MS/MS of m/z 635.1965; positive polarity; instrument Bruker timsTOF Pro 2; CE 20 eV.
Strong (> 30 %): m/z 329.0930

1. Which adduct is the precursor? [2M+Na]+
2. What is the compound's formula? C15H18N2O3S
3. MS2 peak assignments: 329.0930 C15H18N2NaO3S+
4. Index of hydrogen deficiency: 8
